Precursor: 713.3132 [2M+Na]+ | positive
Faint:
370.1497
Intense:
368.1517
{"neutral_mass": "345.1623", "formula": "C17H23N5OS", "fragments": "368.1517 C17H23N5NaOS+", "smiles": "C1(NC(=O)NCCSc2ccc(C)cc2)CCCn2nc(C)nc21", "instrument": "Bruker timsTOF Pro 2", "collision_energy": "40 eV", "ccs": "260.0"}
